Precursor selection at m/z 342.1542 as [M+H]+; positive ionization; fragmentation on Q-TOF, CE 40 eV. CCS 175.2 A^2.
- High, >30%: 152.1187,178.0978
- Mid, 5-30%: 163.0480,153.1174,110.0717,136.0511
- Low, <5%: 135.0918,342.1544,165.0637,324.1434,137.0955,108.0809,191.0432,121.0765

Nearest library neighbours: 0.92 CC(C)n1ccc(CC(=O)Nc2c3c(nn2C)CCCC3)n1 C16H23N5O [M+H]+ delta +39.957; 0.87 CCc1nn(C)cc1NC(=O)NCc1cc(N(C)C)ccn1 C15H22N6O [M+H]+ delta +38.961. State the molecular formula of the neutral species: C15H18F3N5O. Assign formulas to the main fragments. 178.0978 C9H12N3O+, 163.0480 C6H6F3N2+, 152.1187 C8H14N3+, 136.0511 C6H6N3O+, 135.0918 C8H11N2+, 110.0717 C5H8N3+. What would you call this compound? N-(2-methyl-4,5,6,7-tetrahydro-2H-indazol-3-yl)-2-[1-(2,2,2-trifluoroethyl)-1H-pyrazol-3-yl]acetamide. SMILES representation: Cn1nc2c(c1NC(=O)Cc1ccn(CC(F)(F)F)n1)CCCC2.
